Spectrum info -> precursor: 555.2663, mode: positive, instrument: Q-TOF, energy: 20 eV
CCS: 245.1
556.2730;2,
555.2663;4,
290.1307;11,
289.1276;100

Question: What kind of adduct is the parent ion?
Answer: [2M+Na]+
Question: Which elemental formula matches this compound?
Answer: C12H18N4O3
Question: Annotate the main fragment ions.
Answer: 289.1276 C12H18N4NaO3+
